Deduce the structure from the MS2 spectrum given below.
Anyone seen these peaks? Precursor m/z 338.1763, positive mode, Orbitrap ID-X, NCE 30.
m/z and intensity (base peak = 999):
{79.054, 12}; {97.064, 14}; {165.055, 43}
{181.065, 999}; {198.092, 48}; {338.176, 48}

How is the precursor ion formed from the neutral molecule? [M+H]+
Mass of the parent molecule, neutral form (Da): 337.1678
Precursor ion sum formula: C21H24NO3+
Peak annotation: 198.092 C13H12NO+; 181.065 C13H9O+; 165.055 C9H9O3+
Annotate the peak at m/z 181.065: C13H9O+
Determine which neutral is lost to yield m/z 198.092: C8H12O2
Determine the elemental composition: C21H23NO3
Note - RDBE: 11
Detected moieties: amide; benzene ring
Give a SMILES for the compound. O=C(NC1CCC2OCCOC2C1)c1ccc(-c2ccccc2)cc1
